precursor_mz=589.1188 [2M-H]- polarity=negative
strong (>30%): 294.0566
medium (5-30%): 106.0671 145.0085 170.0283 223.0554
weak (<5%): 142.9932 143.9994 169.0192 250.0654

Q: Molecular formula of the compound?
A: C12H13N3O4S
Q: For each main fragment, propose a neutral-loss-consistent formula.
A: 250.0654 C11H12N3O2S-; 170.0283 C7H8NO2S-; 145.0085 C4H5N2O2S-; 106.0671 C7H8N-
Q: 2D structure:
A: Cc1ccc(NS(=O)(=O)c2cnn(C)c2)cc1C(=O)O
Q: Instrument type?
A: Bruker timsTOF Pro 2
Q: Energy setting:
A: 40 eV
Q: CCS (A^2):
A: 220.4
